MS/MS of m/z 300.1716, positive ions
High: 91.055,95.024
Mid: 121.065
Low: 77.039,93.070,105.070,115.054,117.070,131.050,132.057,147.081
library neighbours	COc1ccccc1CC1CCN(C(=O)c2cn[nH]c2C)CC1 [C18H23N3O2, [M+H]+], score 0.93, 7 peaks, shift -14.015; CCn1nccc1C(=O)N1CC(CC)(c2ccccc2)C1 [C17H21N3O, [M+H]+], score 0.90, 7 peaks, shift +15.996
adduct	[M+H]+
candidate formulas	C15H26NO3P (-2.4 ppm), C17H21N3O2 (+3.2 ppm), C12H19F2N7 (-8.9 ppm), C14H22F5N (-9.8 ppm); 22 CHNOPSFCl formulas within 10 ppm
formula	C17H21N3O2
diagnostic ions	91.055 = benzyl/tropylium; 77.039 = phenyl
groups	amide, methoxy, benzene ring, piperidine, pyrazole
smiles	COc1ccccc1CC1CCCN(C(=O)c2cc[nH]n2)C1
instrument	Bruker timsTOF Pro 2
collision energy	60 eV
ccs	166.8
